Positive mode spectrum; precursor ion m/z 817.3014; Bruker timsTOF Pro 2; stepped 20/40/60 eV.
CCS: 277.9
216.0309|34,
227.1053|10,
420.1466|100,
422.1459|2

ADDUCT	[2M+Na]+
FORMULA	C19H27NO6S
SMILES	CC(C)c1cc(C(=O)OCC(=O)NC2CCS(=O)(=O)C2)c(O)c(C(C)C)c1
